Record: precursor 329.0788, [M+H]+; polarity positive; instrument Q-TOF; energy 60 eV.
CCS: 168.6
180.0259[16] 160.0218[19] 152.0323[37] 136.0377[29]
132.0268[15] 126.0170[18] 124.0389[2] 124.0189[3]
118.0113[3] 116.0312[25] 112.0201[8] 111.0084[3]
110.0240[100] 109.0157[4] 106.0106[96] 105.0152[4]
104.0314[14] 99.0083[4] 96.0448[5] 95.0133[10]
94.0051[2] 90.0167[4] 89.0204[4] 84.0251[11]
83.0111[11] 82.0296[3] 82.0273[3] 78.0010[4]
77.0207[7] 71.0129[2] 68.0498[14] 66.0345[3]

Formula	C11H15F3N2O4S
Rdbe	4
Smiles	FC(F)(F)CN(CCC)C(=O)c1ccc(S(=O)(=O)NC)o1
Name	5-(methylsulfamoyl)-N-propyl-N-(2,2,2-trifluoroethyl)furan-2-carboxamide
